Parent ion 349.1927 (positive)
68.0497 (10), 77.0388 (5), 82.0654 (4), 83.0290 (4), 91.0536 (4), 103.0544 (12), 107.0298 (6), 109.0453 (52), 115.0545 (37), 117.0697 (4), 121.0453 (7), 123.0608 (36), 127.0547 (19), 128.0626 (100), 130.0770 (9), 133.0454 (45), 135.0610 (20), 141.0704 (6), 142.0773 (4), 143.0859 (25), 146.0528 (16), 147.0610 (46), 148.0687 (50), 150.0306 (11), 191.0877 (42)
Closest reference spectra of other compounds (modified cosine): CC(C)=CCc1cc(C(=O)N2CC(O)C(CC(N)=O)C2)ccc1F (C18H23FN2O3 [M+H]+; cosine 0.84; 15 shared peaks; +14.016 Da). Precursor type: [M+H]+. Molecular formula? C19H25FN2O3. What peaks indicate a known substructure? 109.0453 = fluorobenzyl. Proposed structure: c1(CC=C(C)C)cc(C(=O)N2CC(O)C(CC(=O)NC)C2)ccc1F. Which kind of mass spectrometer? Bruker timsTOF Pro 2. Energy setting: 60 eV. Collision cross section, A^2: 186.1.
